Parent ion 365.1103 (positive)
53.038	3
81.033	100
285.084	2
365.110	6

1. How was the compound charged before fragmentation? [M+H]+
2. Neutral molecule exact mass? 364.1035
3. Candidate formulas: C16H12N8O3 (-0.6 ppm), C18H15F3N2O3 (-1.2 ppm), C9H23ClFN6O2PS (+4.6 ppm); 65 CHNOPSFCl formulas within 5 ppm
4. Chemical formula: C18H15F3N2O3
5. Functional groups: ester; benzene ring; pyridine; furan; trifluoromethyl
6. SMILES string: CCOC(=O)c1cnc2c(C(F)(F)F)cccc2c1NCc1ccco1
7. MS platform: Orbitrap ID-X
8. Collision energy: NCE 30%
